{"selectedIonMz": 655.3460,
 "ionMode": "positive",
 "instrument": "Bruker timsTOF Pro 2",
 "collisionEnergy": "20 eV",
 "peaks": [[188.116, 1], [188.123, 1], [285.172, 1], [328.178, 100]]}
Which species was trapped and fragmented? [2M+H]+. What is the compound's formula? C17H21N5O2. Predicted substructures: amide, urea, benzene ring, pyrrolidine, pyrazole. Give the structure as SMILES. CN(Cc1cc(-c2ccccc2)[nH]n1)C(=O)C1CCCN1C(N)=O.
